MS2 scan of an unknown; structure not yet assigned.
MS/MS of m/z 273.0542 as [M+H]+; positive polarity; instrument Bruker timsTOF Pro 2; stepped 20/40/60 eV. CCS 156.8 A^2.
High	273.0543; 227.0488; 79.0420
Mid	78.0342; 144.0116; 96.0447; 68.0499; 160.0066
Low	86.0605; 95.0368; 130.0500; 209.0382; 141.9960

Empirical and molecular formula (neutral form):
C10H12N2O5S
Can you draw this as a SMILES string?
O=C(O)C1CC(O)CN1S(=O)(=O)c1cccnc1
